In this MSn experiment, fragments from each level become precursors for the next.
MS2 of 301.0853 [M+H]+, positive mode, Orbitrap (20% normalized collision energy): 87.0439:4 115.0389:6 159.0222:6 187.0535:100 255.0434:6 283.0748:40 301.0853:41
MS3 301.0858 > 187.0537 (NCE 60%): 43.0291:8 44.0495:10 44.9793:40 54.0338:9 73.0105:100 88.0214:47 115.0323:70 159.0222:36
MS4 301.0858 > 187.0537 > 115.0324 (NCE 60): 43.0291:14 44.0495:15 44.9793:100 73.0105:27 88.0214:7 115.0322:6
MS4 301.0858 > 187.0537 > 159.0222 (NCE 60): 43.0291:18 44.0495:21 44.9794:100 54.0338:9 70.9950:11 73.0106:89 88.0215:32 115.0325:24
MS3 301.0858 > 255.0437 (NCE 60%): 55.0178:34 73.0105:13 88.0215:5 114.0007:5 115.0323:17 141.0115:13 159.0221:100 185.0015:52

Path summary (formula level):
C12H17N2O5S+ -(C5H6O3)-> C7H11N2O2S+ -(C3H4O2)-> C4H7N2S+
C12H17N2O5S+ -(C5H6O3)-> C7H11N2O2S+ -(C2H4)-> C5H7N2O2S+
C12H17N2O5S+ -(C2H6O)-> C10H11N2O4S+
Deduce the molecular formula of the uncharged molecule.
C12H16N2O5S
Which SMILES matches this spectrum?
C(C)OC(=O)c1sc(NC(=O)CCCC(=O)O)nc1C
